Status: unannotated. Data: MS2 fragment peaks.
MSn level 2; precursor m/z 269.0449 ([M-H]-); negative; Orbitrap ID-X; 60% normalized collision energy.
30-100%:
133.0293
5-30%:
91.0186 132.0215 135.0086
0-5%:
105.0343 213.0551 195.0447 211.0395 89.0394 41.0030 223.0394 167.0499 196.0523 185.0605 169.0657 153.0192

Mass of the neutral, [M-H]- basis: 269.0449 + 1.0073 = 270.0522 Da
Neutral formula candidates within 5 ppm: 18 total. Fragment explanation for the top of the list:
C9H11N4O4P +1.4 ppm, 94%
C13H12F2O2S -1.6 ppm, 97%
C15H10O5 -2.4 ppm, 100%
C8H7FN6O4 +3.3 ppm, 94%
Selected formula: C15H10O5 (error -2.4 ppm, RDBE 11).
So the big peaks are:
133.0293 C8H5O2-, loss of C7H4O3
132.0215 C8H4O2-, loss of C7H5O3
91.0186 C6H3O-, loss of C9H6O4
The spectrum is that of 7,3',4'-Trihydroxyflavone, C15H10O5, SMILES O=c1cc(-c2ccc(O)c(O)c2)oc2cc(O)ccc12.
Biosynthetic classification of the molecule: Shikimates and Phenylpropanoids; Flavonoids
Which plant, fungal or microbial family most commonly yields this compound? Fabaceae
